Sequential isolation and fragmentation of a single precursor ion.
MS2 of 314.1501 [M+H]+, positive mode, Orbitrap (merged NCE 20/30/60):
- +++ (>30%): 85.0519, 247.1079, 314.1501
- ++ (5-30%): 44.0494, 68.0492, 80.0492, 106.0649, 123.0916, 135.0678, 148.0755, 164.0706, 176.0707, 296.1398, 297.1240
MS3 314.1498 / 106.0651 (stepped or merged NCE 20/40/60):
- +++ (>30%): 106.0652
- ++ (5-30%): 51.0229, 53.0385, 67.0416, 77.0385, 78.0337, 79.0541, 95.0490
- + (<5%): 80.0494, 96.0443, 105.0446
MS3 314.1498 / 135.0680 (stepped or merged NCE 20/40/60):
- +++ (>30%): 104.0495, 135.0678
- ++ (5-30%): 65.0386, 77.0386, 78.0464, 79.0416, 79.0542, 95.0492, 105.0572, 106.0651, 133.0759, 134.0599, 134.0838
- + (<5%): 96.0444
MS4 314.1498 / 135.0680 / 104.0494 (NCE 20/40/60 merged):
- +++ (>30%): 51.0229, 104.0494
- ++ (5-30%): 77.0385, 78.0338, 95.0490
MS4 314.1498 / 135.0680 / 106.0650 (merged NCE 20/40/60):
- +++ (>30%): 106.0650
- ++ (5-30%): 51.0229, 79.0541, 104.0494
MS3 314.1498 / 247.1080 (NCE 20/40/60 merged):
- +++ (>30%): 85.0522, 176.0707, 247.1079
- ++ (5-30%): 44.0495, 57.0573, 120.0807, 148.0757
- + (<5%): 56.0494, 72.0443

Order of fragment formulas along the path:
C17H20N3O3+, minus C10H12N2O3 gives C7H8N+
C17H20N3O3+, minus C9H11N2O2 gives C8H9NO+, minus CH3O gives C7H6N+
C17H20N3O3+, minus C9H11N2O2 gives C8H9NO+, minus CHO gives C7H8N+
C17H20N3O3+, minus C4H5N gives C13H15N2O3+
Question: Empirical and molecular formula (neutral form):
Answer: C17H19N3O3
Question: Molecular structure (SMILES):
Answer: C1Cc2ccc(OCC(=O)NCCn3cccc3)cc2NC1=O
